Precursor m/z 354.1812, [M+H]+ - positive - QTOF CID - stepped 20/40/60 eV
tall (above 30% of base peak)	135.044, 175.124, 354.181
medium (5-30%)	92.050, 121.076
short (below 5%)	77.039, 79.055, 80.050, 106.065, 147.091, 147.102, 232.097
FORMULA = C20H23N3O3
PRECURSOR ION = C20H24N3O3+
SMILES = O=C(Cc1ccc2c(c1)OCO2)NC1CCN(Cc2ccncc2)CC1
